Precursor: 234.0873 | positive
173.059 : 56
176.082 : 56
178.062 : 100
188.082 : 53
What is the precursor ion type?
[M+H-H2O]+
Which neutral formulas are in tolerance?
C11H13N3O4 (-0.1 ppm), C9H15F2N3OS (+0.8 ppm), C11H19ClFNS (-1.9 ppm), C6H14ClN7O2 (+3.3 ppm), C8H14FN3O5 (-4.6 ppm)
Neutral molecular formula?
C11H13N3O4
Major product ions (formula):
188.082 C10H10N3O+; 178.062 C8H8N3O2+; 176.082 C9H10N3O+
Proper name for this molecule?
beta-lactamase-IN-1
Best-matching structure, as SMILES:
COc1ccc2ncc(=O)n(C(CO)CO)c2n1
Which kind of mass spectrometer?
Orbitrap ID-X
CE:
45% (normalized)
